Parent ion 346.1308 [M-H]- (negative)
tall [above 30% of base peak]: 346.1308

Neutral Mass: 347.1382
Candidate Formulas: C19H17N5O2 (-0.4 ppm), C12H27Cl2N3O4 (+0.6 ppm), C11H21N7O4S (+1.4 ppm); 32 CHNOPSFCl formulas within 5 ppm
Formula: C19H17N5O2
Instrument: Orbitrap ID-X
Collision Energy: 20% (normalized)
